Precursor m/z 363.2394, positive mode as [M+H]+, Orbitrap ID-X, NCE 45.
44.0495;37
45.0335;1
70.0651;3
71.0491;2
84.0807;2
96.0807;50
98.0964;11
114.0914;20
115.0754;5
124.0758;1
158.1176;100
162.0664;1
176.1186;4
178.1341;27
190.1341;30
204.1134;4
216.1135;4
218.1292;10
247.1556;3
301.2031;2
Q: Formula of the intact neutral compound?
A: C19H30N4O3
Q: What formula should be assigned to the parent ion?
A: C19H31N4O3+
Q: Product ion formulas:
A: 190.1341 C11H16N3+; 178.1341 C10H16N3+; 158.1176 C8H16NO2+; 96.0807 C6H10N+; 44.0495 C2H6N+
Q: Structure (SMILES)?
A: c1(NC(=O)CN2CCC(OCCO)CC2)ccc(N2CCCCC2)nc1
